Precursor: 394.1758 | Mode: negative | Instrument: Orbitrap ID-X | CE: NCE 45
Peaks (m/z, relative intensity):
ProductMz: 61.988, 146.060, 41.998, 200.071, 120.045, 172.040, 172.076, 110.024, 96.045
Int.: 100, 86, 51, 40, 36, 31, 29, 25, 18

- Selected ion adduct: [M-H]-
- PRECURSOR_FORMULA: C22H24N3O4-
- Which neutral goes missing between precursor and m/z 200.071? C10H14N2O2
- What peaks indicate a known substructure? 41.998 = cyanate
- Which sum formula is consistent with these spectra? C22H25N3O4
- Annotation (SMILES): O=C(NC1CCN(C(=O)c2ccoc2)CC1)C1CCCN1C(=O)c1ccccc1
